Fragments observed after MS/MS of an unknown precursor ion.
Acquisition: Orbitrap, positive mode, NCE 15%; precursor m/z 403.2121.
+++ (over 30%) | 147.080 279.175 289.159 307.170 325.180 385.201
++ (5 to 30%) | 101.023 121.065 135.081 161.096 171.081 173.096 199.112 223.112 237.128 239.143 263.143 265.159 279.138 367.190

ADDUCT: [M+H]+
NEUTRAL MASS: 402.2042
FRAGMENTS: 385.201 C23H29O5+; 325.180 C21H25O3+; 307.170 C21H23O2+; 289.159 C21H21O+; 147.080 C10H11O+
FORMULA: C23H30O6
CLASS: Pregnane steroids
NP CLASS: Terpenoids; Steroids
SMILES: C1(O)CC2(C)C(CCC2(O)C(=O)COC(C)=O)C2CCC3=CC(=O)C=CC3(C)C12
NAME: prednisolone acetate
REPORTED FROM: Rehmannia glutinosa
